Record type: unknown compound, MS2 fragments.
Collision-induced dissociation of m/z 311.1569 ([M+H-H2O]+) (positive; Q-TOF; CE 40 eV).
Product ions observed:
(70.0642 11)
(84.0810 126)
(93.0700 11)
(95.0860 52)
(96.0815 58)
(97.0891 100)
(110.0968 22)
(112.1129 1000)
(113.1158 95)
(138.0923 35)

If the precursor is [M+H-H2O]+, then M = 311.1569 + 17.0033 = 328.1602 Da.
formula_candidates=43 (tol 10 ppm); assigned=C16H22F2N2O3; error=+1.0 ppm; rdbe=6
Here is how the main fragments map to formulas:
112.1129 C7H14N+, loss of C9H7F2NO2
97.0891 C6H11N+, loss of C10H10F2NO2
96.0815 C6H10N+, loss of C10H11F2NO2
95.0860 C7H11+, loss of C9H10F2N2O2
84.0810 C5H10N+, loss of C11H11F2NO2
Likely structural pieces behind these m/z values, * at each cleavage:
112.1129 *N1CCCC1C(*)(C)C
Final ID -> CC(C)(O)C1CCCN1C(=O)NCCOc1ccc(F)cc1F | C16H22F2N2O3
